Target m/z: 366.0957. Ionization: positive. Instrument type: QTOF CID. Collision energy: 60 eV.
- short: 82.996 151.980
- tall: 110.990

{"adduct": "[M+H]+", "neutral_mass": "365.0868", "candidate_formulas": "C14H19ClF2N3O2P (+3.5 ppm), C8H21ClFN7O2S2 (+3.7 ppm), C16H19N3O3S2 (+4.5 ppm), C10H20N7O2PS2 (+7.3 ppm); 121 CHNOPSFCl formulas within 10 ppm", "formula": "C16H19N3O3S2", "fragments": "151.980 C6H2NO2S+; 110.990 C5H3OS+; 82.996 C4H3S+", "smiles": "CCNC(=O)CN(CC)C(=O)c1ccsc1NC(=O)c1cccs1"}
